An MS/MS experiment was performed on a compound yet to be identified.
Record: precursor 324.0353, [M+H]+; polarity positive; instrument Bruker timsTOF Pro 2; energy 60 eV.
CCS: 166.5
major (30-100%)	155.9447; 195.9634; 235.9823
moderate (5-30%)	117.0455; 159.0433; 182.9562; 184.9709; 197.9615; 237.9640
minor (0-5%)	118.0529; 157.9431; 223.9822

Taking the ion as [M+H]+, the neutral mass is 324.0353 - 1.0073 = 323.0280 Da.
Elemental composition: C13H14BrN3O2, +3.4 ppm, RDBE 8.
So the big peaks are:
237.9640 C8H5BrN3O+, loss of C5H10O
235.9823 C9H7BrN3+, loss of C4H8O2
223.9822 C8H7BrN3+, loss of C5H8O2
195.9634 C7H5BrN2+, loss of C6H10NO2
117.0455 C7H5N2+, loss of C6H10BrNO2
Here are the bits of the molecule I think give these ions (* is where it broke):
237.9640 *C(=O)Nc1cnc2c(Br)cccn12
195.9634 *c1cnc2c(Br)cccn12
117.0455 *c1cccn2c(*)cnc12
Pretty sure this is COC1(C(=O)Nc2cnc3c(Br)cccn23)CCC1 - formula checks out as C13H14BrN3O2.
